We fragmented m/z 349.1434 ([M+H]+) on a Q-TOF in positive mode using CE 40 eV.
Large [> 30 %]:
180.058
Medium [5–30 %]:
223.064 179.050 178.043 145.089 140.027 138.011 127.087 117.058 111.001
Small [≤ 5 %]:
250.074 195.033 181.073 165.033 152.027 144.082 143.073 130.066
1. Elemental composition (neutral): C17H21ClN4O2
2. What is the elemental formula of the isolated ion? C17H22ClN4O2+
3. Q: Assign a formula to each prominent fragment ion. 223.064 C11H12ClN2O+; 180.058 C10H11ClN+; 178.043 C10H9ClN+; 145.089 C10H11N+; 140.027 C7H7ClN+; 138.011 C7H5ClN+; 117.058 C8H7N+; 111.001 C6H4Cl+
4. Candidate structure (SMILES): CN(C)Cc1cc(C(=O)NC2CCN(c3ccc(Cl)cc3)C2)no1
